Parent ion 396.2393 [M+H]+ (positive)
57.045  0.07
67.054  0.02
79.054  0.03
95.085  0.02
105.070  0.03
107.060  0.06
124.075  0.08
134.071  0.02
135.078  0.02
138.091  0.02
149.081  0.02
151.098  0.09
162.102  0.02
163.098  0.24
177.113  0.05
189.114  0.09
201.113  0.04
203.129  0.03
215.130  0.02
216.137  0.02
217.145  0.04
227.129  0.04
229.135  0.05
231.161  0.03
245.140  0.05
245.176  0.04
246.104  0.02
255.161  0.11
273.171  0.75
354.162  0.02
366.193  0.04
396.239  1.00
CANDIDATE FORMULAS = C22H29N5O2 (-0.3 ppm), C17H32F3N5S (-2.6 ppm), C21H33NO6 (+3.1 ppm), C15H34FN7S2 (+4.8 ppm); 19 CHNOPSFCl formulas within 5 ppm
FORMULA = C22H29N5O2
FRAGMENTS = 273.171 C15H21N4O+; 255.161 C15H19N4+; 245.140 C13H17N4O+; 189.114 C10H13N4+; 177.113 C9H13N4+; 163.098 C8H11N4+; 151.098 C7H11N4+; 124.075 C7H10NO+
RDBE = 11
GROUPS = amide; methoxy; benzene ring; piperidine; pyrimidine
SMILES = COc1cccc(NC(=O)CCC2CCN(c3cc(NC4CC4)ncn3)CC2)c1
INSTRUMENT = Orbitrap ID-X
COLLISION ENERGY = stepped or merged NCE 20/45/60
